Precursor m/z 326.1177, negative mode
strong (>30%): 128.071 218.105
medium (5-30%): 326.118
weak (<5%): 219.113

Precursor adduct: [M-H]-. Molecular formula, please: C14H21N3O4S. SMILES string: CN(C)S(=O)(=O)Nc1cccc(OC(=O)N2CCCCC2)c1. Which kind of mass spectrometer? Orbitrap ID-X. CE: NCE 45%.
